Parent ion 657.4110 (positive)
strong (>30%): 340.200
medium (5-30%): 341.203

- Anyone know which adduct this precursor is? [2M+Na]+
- Which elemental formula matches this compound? C18H27N3O2
- Fragment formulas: 340.200 C18H27N3NaO2+
- MS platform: Bruker timsTOF Pro 2
- Which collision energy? 60 eV
- CCS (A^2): 262.4
